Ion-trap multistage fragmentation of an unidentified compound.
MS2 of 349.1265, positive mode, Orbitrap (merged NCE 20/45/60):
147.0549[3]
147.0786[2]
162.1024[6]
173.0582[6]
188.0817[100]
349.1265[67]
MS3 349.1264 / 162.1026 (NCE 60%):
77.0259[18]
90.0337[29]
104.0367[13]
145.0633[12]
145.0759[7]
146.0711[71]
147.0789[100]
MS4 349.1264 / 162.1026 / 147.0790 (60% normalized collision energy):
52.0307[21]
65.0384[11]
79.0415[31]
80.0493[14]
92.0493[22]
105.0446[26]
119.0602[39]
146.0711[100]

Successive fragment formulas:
C17H16F3N4O+, minus C8H4F3NO gives C9H12N3+, minus CH3 gives C8H9N3+
Q: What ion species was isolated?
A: [M+H]+
Q: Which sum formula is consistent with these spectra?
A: C17H15F3N4O
Q: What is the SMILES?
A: n1(C)c(C)nc2cc(NC(=O)Nc3cccc(C(F)(F)F)c3)ccc21
